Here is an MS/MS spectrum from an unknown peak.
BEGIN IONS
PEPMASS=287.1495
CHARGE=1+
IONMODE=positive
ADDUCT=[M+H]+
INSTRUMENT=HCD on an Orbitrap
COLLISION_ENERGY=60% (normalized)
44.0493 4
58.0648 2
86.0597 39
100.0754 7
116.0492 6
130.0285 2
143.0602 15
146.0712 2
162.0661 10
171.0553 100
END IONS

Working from [M+H]+: M = 287.1495 - 1.0073 = 286.1422 Da.
Got 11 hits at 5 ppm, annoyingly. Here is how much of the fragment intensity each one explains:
C10H19ClN8 +0.4 ppm, 63%
C15H18N4O2 -2.6 ppm, 100%
C8H15FN10O +2.8 ppm, 99%
C7H20ClFN8O -3.6 ppm, 82%
Formula C15H18N4O2 matches the most product ion signal (-2.6 ppm, 9 rings plus double bonds).
Taking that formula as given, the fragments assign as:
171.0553 C10H7N2O+, loss of C5H12N2O
143.0602 C9H7N2+, loss of C6H12N2O2
116.0492 C8H6N+, loss of C7H13N3O2
100.0754 C5H10NO+, loss of C10H9N3O
86.0597 C4H8NO+, loss of C11H11N3O
Compound: [nH]1ccnc1-c1ccccc1C(=O)N(C)CCNC(C)=O; Formula: C15H18N4O2
